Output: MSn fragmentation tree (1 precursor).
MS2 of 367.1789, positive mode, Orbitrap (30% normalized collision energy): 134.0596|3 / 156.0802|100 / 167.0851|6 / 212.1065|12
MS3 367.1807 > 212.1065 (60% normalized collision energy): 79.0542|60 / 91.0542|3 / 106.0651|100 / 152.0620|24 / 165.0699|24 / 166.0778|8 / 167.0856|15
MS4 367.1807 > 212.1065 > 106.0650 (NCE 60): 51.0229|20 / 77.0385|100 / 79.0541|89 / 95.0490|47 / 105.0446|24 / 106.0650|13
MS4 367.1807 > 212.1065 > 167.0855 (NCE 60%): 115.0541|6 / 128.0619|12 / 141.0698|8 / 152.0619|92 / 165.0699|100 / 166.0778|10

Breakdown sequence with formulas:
C25H23N2O+ -(C11H9N)-> C14H14NO+ -(C7H6O)-> C7H8N+
C25H23N2O+ -(C11H9N)-> C14H14NO+ -(CH3NO)-> C13H11+
Give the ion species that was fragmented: [M+H]+
Give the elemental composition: C25H22N2O
Resolved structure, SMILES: O=C(C(c1ccccc1)c1ccccc1)N1CCc2[nH]c3ccccc3c2C1
